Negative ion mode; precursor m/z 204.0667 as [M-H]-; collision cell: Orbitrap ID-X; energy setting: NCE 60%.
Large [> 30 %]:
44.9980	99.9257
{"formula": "C11H11NO3", "smiles": "CN1CC(C(=O)O)c2ccccc2C1=O"}
